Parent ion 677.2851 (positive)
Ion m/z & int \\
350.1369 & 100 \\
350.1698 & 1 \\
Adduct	[2M+Na]+
Neutral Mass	327.1471
Formula	C19H21NO4
Fragments	350.1369 C19H21NNaO4+
Instrument	Bruker timsTOF Pro 2
Collision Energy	20 eV
Ccs	239.4
